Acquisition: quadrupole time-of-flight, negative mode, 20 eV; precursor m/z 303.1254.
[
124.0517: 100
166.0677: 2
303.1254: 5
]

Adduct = [M-H]-
Formula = C15H17FN4O2
Precursor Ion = C15H16FN4O2-
Rdbe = 9
Groups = amide, benzene ring, pyrazole, aryl fluoride
Smiles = Cc1cc(C(=O)NCC(Cc2ccc(F)cc2)C(N)=O)[nH]n1
Name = 2-[(4-fluorophenyl)methyl]-3-[(3-methyl-1H-pyrazol-5-yl)formamido]propanamide
